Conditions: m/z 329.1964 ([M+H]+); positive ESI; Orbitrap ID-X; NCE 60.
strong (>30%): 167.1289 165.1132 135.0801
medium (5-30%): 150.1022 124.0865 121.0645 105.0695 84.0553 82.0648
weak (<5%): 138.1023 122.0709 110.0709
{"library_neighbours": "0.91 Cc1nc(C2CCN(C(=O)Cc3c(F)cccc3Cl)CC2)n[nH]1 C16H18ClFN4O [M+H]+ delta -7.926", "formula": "C18H24N4O2", "fragments": "167.1289 C8H15N4+; 165.1132 C8H13N4+; 135.0801 C9H11O+", "smiles": "c1c(CCC(=O)N2CCC(c3n[nH]c(C)n3)CC2)cccc1OC", "name": "3-(3-METHOXYPHENYL)-1-[4-(5-METHYL-4H-1,2,4-TRIAZOL-3-YL)PIPERIDIN-1-YL]PROPAN-1-ONE"}
